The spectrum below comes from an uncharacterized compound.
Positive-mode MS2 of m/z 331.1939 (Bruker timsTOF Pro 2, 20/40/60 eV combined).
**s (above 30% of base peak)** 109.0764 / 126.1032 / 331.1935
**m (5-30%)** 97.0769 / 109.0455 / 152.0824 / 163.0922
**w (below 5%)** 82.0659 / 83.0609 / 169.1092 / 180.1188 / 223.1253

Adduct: [M+H]+
Precursor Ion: C18H24FN4O+
Diagnostic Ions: 109.0455 = fluorobenzyl
Formula: C18H23FN4O
Rdbe: 9
Groups: urea; benzene ring; pyrazole; aryl fluoride
Smiles: N(CC1(c2ccc(F)cc2)CCC1)C(=O)NCCc1ccnn1C
